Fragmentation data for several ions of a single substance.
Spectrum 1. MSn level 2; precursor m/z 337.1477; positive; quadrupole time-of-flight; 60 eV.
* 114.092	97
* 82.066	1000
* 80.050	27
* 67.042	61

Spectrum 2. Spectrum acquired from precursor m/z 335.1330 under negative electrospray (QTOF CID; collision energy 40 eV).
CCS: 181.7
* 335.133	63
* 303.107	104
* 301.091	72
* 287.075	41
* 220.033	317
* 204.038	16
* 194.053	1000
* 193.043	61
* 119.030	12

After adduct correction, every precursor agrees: 336.1404 from 337.1477 as [M+H]+, 336.1403 from 335.1330 as [M-H]-.
Question: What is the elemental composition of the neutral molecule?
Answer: C16H18F2N4O2
Question: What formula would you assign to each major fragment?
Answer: from the [M+H]+ precursor, 114.092 C6H12NO+, 82.066 C5H8N+, 67.042 C4H5N+
Question: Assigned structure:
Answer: COC1CC(C(=O)Nc2cc(-c3cccc(F)c3F)n[nH]2)N(C)C1
